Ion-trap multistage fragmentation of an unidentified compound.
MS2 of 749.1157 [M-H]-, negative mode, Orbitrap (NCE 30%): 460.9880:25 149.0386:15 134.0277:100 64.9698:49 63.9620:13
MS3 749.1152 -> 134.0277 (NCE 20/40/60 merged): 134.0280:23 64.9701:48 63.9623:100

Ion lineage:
C33H30Cl2F3N6O3S2- -(C29H22Cl2F3N5OS)-> C4H8NO2S-
- Neutral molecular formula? C33H31Cl2F3N6O3S2
- Annotated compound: CB1-IN-1
- Resolved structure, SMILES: O=C(NN1CCCCC1)c1nn(-c2ccc(Cl)cc2Cl)c(-c2ccc(C#Cc3ccc(C(F)(F)F)cc3)s2)c1CNS(=O)(=O)N1CCCC1
